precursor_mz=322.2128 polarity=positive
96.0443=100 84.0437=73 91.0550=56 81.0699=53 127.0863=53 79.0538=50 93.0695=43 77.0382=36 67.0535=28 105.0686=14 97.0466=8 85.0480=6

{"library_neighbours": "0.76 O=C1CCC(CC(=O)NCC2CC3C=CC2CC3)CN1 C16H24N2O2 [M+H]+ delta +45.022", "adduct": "[M+H]+", "neutral_mass": "321.2052", "candidate_formulas": "C17H27N3O3 (+0.9 ppm), C11H28N7O2P (+4.1 ppm), C15H32NO4P (-4.3 ppm), C15H24FN7 (-6.8 ppm); 15 CHNOPSFCl formulas within 10 ppm", "formula": "C17H27N3O3", "precursor_ion": "C17H28N3O3+", "smiles": "Cc1cc(CN(C)C(=O)NC2CCOC3(CCCCC3)C2)no1", "name": "3-methyl-3-[(5-methyl-1,2-oxazol-3-yl)methyl]-1-{1-oxaspiro[5.5]undecan-4-yl}urea", "instrument": "Bruker timsTOF Pro 2", "collision_energy": "60 eV", "ccs": "175.9"}
